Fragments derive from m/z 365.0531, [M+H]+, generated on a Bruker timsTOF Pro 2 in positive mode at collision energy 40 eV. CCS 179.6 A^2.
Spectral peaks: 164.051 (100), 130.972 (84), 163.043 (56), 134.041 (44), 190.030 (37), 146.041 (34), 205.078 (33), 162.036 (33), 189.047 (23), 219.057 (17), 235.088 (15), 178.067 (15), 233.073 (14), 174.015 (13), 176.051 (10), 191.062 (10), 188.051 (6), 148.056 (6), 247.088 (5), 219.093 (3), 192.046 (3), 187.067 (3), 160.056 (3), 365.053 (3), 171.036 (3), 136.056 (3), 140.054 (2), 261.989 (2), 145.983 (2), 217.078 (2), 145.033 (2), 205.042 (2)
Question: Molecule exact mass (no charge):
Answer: 364.0449
Question: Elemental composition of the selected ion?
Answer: C17H15ClFN2O2S+
Question: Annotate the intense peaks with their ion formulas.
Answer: 247.088 C13H12FN2O2+; 235.088 C12H12FN2O2+; 190.030 C10H5FNO2+; 164.051 C9H7FNO+; 162.036 C9H5FNO+; 148.056 C9H7FN+; 146.041 C9H5FN+; 134.041 C8H5FN+
Question: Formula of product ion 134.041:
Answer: C8H5FN+
Question: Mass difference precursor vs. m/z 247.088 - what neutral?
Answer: C4H3ClS
Question: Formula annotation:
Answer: C17H14ClFN2O2S
Question: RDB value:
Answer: 11
Question: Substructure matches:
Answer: amide; benzene ring; pyridine; thiophene; aryl fluoride; aryl chloride
Question: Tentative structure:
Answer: C(C)N(Cc1ccc(Cl)s1)C(=O)c1cc(=O)[nH]c2ccc(F)cc12
